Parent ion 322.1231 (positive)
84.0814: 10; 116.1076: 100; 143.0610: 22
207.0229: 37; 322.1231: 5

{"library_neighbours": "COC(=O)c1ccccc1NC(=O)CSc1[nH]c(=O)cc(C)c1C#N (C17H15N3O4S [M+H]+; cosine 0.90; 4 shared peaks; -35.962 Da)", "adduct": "[M+H]+", "candidate_formulas": "C13H24NO4PS (-1.7 ppm), C15H19N3O3S (+3.5 ppm), C9H21F2N3O5S (-3.7 ppm), C17H20ClNO3 (+8.3 ppm), C15H22ClF2NS (+8.9 ppm); 53 CHNOPSFCl formulas within 10 ppm", "formula": "C15H19N3O3S", "fragments": "207.0229 C9H7N2O2S+; 143.0610 C9H7N2+; 116.1076 C6H14NO+; 84.0814 C5H10N+", "smiles": "COC1CCN(S(=O)(=O)Nc2cccc3cccnc23)CC1", "instrument": "Bruker timsTOF Pro 2", "collision_energy": "20 eV", "ccs": "170.3"}
